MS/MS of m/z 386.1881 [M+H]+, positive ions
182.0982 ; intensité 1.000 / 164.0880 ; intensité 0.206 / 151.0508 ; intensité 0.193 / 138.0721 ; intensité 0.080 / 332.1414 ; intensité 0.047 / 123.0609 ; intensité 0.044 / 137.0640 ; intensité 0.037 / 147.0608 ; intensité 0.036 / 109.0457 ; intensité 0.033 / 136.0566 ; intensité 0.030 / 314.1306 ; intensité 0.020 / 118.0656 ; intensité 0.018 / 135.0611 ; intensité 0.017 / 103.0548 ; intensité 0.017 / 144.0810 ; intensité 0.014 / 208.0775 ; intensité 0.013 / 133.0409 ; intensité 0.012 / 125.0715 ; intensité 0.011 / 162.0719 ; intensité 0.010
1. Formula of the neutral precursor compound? C21H24FN3O3
2. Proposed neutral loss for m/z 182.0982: C11H12N2O2
3. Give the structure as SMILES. O=C(NCc1ccnc(OCC2CC2)c1)N1CCOC(c2ccccc2F)C1
4. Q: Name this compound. N-{[2-(cyclopropylmethoxy)pyridin-4-yl]methyl}-2-(2-fluorophenyl)morpholine-4-carboxamide
5. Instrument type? Bruker timsTOF Pro 2
6. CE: 40 eV
7. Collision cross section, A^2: 196.5
